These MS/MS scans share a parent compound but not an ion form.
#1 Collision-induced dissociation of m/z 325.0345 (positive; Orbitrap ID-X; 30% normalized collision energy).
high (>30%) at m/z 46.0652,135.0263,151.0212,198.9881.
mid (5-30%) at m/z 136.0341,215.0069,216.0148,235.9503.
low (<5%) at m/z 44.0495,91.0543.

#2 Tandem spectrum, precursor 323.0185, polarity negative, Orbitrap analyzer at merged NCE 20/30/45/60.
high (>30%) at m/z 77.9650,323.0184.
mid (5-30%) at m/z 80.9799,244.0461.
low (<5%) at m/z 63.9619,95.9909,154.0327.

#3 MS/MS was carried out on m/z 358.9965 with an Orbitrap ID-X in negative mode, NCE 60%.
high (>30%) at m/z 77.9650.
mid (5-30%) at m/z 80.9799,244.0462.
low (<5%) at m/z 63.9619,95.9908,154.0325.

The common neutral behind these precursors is 324.0272 from 325.0345 as [M+H]+; 324.0258 from 323.0185 as [M-H]-; 324.0271 from 358.9965 as [M+Cl]-.
{"formula": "C10H16N2O4S3", "fragments": "from the [M-H]- precursor, 244.0461 C10H14NO2S2-; 95.9909 C4H2NS-; 80.9799 C4HS-; 77.9650 NO2S-; 63.9619 O2S-", "class": "2,3,5-trisubstituted thiophenes", "smiles": "CCNC1CC(C)S(=O)(=O)c2sc(S(N)(=O)=O)cc21", "name": "dorzolamide"}
